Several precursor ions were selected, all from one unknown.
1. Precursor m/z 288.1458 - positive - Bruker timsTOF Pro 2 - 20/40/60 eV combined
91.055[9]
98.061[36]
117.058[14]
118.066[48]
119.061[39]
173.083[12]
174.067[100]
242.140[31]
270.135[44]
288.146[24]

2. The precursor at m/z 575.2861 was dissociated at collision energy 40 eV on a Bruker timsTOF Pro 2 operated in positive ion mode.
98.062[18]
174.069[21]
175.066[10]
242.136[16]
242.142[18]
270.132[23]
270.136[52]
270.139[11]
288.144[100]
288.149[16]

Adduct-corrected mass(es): 287.1385 from 288.1458 as [M+H]+; 287.1394 from 575.2861 as [2M+H]+.
FORMULA: C14H17N5O2
FRAGMENTS: from the [2M+H]+ precursor, 288.144 C14H18N5O2+; 270.136 C14H16N5O+; 242.142 C13H16N5+; 98.062 C5H8NO+
SMILES: CN1CCC(NC(=O)c2cc(-c3ccn(C)c3)[nH]n2)C1=O
